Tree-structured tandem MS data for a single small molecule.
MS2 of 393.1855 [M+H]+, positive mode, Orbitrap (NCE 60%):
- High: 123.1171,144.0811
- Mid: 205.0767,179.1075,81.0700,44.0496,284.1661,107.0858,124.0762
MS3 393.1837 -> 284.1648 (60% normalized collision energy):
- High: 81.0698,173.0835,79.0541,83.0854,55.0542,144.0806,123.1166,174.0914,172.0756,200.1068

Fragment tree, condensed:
C20H29N2O4S+ -(C2H7NO2S)-> C18H22NO2+
formula	C20H28N2O4S
smiles	CN(C)S(=O)(=O)c1ccc(C)c(NC(=O)C23CCC(C)(C(=O)C2)C3(C)C)c1
